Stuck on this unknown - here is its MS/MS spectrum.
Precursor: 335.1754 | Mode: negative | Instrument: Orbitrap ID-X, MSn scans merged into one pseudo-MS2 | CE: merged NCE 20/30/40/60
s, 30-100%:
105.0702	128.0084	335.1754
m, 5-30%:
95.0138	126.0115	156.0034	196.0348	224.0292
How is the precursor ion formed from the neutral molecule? [M-H]-. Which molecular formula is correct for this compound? C21H24N2O2. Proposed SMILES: c1c(NC(=O)Cc2cccc(C)c2)ccc(C)c1N1CCCCC1=O.
